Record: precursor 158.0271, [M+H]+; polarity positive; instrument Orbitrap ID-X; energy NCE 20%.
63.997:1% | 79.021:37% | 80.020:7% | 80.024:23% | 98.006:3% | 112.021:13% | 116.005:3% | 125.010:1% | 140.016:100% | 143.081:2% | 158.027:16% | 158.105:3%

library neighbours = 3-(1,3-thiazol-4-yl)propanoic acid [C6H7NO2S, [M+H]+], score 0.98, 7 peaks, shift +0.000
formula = C6H7NO2S
groups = carboxylic acid; thiazole
smiles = O=C(O)CCc1nccs1
name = 3-(2-Thiazolyl)propionic acid
